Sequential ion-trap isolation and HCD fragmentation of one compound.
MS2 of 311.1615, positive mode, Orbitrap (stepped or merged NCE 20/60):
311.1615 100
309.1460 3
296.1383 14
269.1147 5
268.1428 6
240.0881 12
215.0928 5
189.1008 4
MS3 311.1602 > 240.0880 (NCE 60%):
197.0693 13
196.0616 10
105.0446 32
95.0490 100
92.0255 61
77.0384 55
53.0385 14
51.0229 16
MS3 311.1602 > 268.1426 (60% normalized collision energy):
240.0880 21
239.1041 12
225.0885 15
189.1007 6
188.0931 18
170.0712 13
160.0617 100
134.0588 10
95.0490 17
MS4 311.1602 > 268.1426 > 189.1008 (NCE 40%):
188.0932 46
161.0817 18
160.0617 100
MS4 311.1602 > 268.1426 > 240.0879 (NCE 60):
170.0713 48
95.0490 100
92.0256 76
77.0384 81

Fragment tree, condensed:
C16H19N6O+ -(C4H9N)-> C12H10N5O+
C16H19N6O+ -(C2H3O)-> C14H16N6+ -(C5H5N)-> C9H11N5+
- Adduct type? [M+H]+
- Provide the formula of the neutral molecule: C16H18N6O
- 2D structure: c1cc(OC)ccc1Nc1nc(N2CCCC2)nc2[nH]ncc12
